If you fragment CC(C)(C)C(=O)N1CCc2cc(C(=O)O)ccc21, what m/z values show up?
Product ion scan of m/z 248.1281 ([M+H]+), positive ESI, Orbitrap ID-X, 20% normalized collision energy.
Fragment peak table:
248.128   100% <C14H18NO3+>,
164.071   4% <C9H10NO2+>,
146.060   7% <C9H8NO+>,
57.070   37% <C4H9+>
